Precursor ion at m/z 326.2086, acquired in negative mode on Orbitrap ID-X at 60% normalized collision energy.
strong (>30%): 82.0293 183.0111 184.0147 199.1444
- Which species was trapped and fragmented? [M-H]-
- Peak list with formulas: 199.1444 C10H19N2O2-, 82.0293 C4H4NO-
- From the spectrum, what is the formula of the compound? C16H29N3O4
- Determine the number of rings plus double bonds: 4
- Structure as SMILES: CC(C)CC(C(=O)O)N1CCN(C(=O)CN2CCOCC2)CC1
